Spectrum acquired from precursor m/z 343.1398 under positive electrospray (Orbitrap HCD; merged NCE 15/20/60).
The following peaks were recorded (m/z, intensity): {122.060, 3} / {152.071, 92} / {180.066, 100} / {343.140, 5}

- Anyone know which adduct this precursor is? [M+H]+
- Neutral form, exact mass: 342.1328
- Which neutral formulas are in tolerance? C13H23FO9 (-0.3 ppm), C17H18N4O4 (-0.8 ppm), C10H18N10O2S (-2.8 ppm), C10H15FN10O3 (+3.7 ppm); 33 CHNOPSFCl formulas within 5 ppm
- What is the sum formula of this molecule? C17H18N4O4
- Formula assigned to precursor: C17H19N4O4+
- Can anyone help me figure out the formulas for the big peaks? 180.066 C9H10NO3+, 152.071 C8H10NO2+, 122.060 C7H8NO+
- Identify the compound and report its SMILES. Cc1cc(=O)c(OCC(=O)Nc2ccc3nc(CO)[nH]c3c2)cn1C
